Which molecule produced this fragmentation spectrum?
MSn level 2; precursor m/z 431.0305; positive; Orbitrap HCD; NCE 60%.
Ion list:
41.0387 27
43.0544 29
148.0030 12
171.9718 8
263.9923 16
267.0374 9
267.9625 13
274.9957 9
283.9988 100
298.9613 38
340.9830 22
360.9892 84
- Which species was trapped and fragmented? [M+H]+
- From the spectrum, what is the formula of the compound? C17H14Cl2F2N4OS
- Report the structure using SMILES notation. CC(C)C(=O)Nc1ncc(-c2cc(C(F)F)nn2-c2c(Cl)cccc2Cl)s1
- So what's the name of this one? BMS-5
